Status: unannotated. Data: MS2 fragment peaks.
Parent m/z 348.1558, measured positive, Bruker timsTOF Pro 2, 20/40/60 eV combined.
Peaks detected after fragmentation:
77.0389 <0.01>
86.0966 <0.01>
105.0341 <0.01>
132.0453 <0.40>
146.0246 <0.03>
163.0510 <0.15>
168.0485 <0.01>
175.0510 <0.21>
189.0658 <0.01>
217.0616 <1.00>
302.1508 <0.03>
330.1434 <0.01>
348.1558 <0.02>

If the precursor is [M+H]+, then M = 348.1558 - 1.0073 = 347.1485 Da.
Accurate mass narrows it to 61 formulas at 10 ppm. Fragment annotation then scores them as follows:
C17H21N3O5 +1.2 ppm, 99%
C11H22N7O4P +4.1 ppm, 87%
C10H18FN9O4 +5.6 ppm, 87%
C15H18FN7O2 -6.0 ppm, 99%
C16H24F2NO3P +6.7 ppm, 98%
Equal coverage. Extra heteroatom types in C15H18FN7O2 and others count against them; C17H21N3O5 stands (+1.2 ppm, RDBE 9).
Identify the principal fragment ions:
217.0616 C11H9N2O3+, loss of C6H13NO2
175.0510 C9H7N2O2+, loss of C8H15NO3
163.0510 C8H7N2O2+, loss of C9H15NO3
Annotation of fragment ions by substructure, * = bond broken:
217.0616 *C(=O)CCn1c(=O)[nH]c(=O)c2ccccc21
175.0510 *Cn1c(=O)[nH]c(=O)c2ccccc21
163.0510 *n1c(=O)[nH]c(=O)c2ccccc21
Identified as CCCCC(NC(=O)CCn1c(=O)[nH]c(=O)c2ccccc21)C(=O)O (molecular formula C17H21N3O5).
